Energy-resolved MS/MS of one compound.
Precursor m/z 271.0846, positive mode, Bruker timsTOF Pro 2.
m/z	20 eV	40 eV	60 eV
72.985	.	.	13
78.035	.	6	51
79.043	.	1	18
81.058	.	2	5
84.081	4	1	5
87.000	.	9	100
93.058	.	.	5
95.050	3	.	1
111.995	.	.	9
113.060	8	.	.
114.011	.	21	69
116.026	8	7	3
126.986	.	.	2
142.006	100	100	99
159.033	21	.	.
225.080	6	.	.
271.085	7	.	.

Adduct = [M+H]+
Fragments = 159.033 C6H8ClN2O+, 142.006 C6H5ClNO+, 114.011 C5H5ClN+, 79.043 C5H5N+, 78.035 C5H4N+
Formula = C12H15ClN2O3
Smiles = Cn1cc(Cl)cc1C(=O)NC(C)(C(=O)O)C1CC1
